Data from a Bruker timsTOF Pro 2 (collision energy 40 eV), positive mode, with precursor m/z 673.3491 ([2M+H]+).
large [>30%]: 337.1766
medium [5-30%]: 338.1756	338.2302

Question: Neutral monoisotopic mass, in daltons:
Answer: 336.1699
Question: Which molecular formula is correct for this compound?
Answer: C18H20N6O
